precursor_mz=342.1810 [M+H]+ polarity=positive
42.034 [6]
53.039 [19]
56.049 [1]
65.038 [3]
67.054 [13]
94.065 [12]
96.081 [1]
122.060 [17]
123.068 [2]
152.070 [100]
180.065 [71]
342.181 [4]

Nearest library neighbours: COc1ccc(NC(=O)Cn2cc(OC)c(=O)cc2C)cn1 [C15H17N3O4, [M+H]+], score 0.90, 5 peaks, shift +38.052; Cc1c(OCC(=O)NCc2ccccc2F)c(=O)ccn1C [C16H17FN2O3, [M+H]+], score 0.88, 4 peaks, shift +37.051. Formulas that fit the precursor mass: C19H23N3O3 (-0.6 ppm), C15H27F3NO2P (+1.7 ppm), C12H20FN9O2 (+3.9 ppm); 19 CHNOPSFCl formulas within 5 ppm. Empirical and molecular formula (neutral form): C19H23N3O3. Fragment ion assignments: 180.065 C9H10NO3+, 152.070 C8H10NO2+, 122.060 C7H8NO+, 94.065 C6H8N+, 53.039 C4H5+. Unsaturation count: 10. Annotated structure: c1ccccc1N1CCN(C(=O)Cn2cc(OC)c(=O)cc2C)CC1. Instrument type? Orbitrap ID-X, MSn scans merged into one pseudo-MS2. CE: merged NCE 15/20/40/60.
